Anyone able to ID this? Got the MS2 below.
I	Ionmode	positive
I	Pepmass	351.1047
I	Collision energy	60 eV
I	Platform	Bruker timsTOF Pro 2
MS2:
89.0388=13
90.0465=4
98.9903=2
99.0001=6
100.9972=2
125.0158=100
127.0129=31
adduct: [M+H]+
formula: C16H19ClN4OS
name: N-{1-[(4-chlorophenyl)methyl]piperidin-4-yl}-4-methyl-1,2,3-thiadiazole-5-carboxamide
smiles: Cc1nnsc1C(=O)NC1CCN(Cc2ccc(Cl)cc2)CC1
